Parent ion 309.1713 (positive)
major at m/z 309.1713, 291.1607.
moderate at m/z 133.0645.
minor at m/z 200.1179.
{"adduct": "[M+H]+", "formula": "C18H20N4O", "precursor_ion": "C18H21N4O+", "smiles": "Cc1ccc(C(=O)Nc2cccn3nc(C(C)C)nc23)cc1C", "name": "3,4-DIMETHYL-N-[2-(PROPAN-2-YL)-[1,2,4]TRIAZOLO[1,5-A]PYRIDIN-8-YL]BENZAMIDE", "instrument": "Orbitrap ID-X", "collision_energy": "20% (normalized)"}
